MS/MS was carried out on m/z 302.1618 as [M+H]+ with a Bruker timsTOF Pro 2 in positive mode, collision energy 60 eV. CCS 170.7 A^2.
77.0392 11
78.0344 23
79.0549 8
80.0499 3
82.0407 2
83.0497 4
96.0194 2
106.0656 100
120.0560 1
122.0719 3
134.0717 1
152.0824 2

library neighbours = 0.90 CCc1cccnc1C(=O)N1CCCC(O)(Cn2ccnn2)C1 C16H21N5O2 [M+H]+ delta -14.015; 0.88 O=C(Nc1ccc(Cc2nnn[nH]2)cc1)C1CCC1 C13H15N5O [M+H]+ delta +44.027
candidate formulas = C15H19N5O2 (+2.2 ppm), C9H21F2N5O4 (-5.4 ppm), C10H19F4N5O (+6.5 ppm), C12H25F2NO3S (+7.3 ppm); 22 CHNOPSFCl formulas within 10 ppm
formula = C15H19N5O2
fragments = 122.0719 C6H8N3+, 106.0656 C7H8N+, 83.0497 C5H7O+, 78.0344 C5H4N+, 77.0392 C6H5+
smiles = c1n[nH]c(C2OCCC2CNC(=O)c2ncccc2CC)n1
